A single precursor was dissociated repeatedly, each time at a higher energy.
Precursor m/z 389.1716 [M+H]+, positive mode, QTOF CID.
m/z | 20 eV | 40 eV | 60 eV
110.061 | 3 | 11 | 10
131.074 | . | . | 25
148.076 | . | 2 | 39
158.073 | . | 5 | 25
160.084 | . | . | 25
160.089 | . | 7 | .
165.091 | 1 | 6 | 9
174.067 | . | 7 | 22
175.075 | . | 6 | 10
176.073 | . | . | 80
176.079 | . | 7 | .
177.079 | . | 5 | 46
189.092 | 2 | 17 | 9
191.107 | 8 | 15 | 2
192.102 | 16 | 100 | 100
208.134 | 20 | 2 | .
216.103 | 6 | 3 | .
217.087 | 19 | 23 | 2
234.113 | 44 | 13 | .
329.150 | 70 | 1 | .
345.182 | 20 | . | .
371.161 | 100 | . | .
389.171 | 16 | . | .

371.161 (C20H23N2O5+) dominates at low energy and 192.102 (C11H14NO2+) at high energy.
1. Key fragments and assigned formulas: 371.161 C20H23N2O5+; 345.182 C19H25N2O4+; 329.150 C18H21N2O4+; 234.113 C13H16NO3+; 217.087 C13H13O3+; 208.134 C12H18NO2+; 192.102 C11H14NO2+; 191.107 C12H15O2+
2. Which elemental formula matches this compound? C20H24N2O6
3. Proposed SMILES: COc1cc2c(cc1OC)C(CC(=O)O)N(C(=O)Cc1c(C)noc1C)CC2
